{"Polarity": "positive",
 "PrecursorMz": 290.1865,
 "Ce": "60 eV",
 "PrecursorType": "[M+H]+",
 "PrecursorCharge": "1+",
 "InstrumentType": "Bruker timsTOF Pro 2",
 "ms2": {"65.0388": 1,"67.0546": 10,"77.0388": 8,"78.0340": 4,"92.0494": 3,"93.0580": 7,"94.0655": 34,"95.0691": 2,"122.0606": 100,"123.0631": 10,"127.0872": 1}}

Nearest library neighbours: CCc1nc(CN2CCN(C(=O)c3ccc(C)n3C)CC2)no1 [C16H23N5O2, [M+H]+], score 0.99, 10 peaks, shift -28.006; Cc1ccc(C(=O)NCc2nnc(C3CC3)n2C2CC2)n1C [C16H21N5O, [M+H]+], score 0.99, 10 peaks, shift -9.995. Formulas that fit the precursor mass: C16H23N3O2 (+0.7 ppm), C14H28NO3P (-5.0 ppm), C9H20FN9O (+6.0 ppm); 10 CHNOPSFCl formulas within 10 ppm. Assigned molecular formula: C16H23N3O2. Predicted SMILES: Cc1ccc(C(=O)N2CCC(NC(=O)C3CC3)CC2)n1C.
